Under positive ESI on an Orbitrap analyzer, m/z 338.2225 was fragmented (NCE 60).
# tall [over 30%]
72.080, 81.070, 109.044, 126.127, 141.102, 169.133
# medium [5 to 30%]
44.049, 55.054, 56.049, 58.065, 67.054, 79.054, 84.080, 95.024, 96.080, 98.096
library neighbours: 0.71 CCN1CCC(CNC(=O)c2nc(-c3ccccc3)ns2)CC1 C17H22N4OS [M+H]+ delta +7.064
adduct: [M+H]+
neutral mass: 337.2166
candidate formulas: C21H27N3O (-0.6 ppm), C13H29ClFN7 (-1.4 ppm), C18H28FN3O2 (-3.9 ppm), C14H24FN9 (+4.0 ppm); 7 CHNOPSFCl formulas within 5 ppm
formula: C18H28FN3O2
fragments: 141.102 C7H13N2O+; 126.127 C8H16N+; 109.044 C7H6F+
smiles: CCN1CCCCC1CNC(=O)NCC(CO)c1ccc(F)cc1
